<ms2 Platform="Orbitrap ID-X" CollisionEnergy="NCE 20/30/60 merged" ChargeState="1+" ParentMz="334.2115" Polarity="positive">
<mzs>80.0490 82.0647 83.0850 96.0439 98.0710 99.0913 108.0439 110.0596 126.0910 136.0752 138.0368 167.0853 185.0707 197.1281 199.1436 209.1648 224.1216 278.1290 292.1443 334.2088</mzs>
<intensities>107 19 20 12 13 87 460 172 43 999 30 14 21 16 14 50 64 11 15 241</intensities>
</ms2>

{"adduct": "[M+H]+", "formula": "C18H27N3O3", "name": "2-(1-ACETYLPIPERIDIN-4-YL)-N-[(2-ETHOXYPYRIDIN-3-YL)METHYL]-N-METHYLACETAMIDE", "smiles": "C(C)(=O)N1CCC(CC(=O)N(C)Cc2cccnc2OCC)CC1"}
